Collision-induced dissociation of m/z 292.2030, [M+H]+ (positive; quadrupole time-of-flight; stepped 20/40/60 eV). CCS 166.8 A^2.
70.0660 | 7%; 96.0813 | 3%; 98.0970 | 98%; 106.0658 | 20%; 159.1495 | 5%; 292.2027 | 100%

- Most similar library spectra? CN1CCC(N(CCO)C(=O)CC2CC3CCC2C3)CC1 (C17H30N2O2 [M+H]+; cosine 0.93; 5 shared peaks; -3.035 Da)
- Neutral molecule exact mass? 291.1947
- Formula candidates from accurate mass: C13H26FN3O3 (-0.3 ppm), C9H25N9S (+1.2 ppm), C16H25N3O2 (+3.6 ppm); 9 CHNOPSFCl formulas within 10 ppm
- What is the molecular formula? C16H25N3O2
- Formula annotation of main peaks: 159.1495 C8H19N2O+; 106.0658 C7H8N+; 98.0970 C6H12N+; 96.0813 C6H10N+; 70.0660 C4H8N+
- Sum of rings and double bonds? 6
- Proposed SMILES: CN1CCC(N(CCO)C(=O)CCc2ccncc2)CC1
- What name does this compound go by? N-(2-hydroxyethyl)-N-(1-methylpiperidin-4-yl)-3-(pyridin-4-yl)propanamide
